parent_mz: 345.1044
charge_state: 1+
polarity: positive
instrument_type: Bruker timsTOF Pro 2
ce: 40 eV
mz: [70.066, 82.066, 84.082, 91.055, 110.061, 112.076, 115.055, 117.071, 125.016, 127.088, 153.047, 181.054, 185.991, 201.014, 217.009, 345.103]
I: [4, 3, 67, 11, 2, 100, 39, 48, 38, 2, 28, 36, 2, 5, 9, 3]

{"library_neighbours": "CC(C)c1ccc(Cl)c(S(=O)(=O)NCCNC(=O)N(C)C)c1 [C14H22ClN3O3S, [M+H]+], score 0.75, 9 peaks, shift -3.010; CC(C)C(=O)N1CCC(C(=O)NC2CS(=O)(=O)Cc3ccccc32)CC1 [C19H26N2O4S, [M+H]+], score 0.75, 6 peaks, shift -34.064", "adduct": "[M+H]+", "candidate_formulas": "C11H22FN2O5PS (0.0 ppm), C11H14F2N8OS (-2.4 ppm), C15H21ClN2O3S (+2.9 ppm), C14H10F2N8O (+7.4 ppm); 94 CHNOPSFCl formulas within 10 ppm", "formula": "C15H21ClN2O3S", "fragments": "117.071 C9H9+; 112.076 C6H10NO+; 84.082 C5H10N+", "smiles": "c1(C(C)C)ccc(Cl)c(S(=O)(=O)NC2CCC(=O)N(C)C2)c1"}
